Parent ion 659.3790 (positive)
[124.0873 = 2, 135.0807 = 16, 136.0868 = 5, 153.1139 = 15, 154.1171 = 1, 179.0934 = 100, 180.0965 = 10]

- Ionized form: [2M+H]+
- What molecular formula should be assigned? C17H23N5O2
- Which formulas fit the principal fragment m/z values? 179.0934 C8H11N4O+, 153.1139 C7H13N4+, 135.0807 C9H11O+
- Structure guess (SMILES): c1c(CNC(=O)NCCc2nnc3n2CCC3)ccc(OC)c1C
- Which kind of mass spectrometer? Bruker timsTOF Pro 2
- CE: 60 eV
- CCS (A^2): 244.8
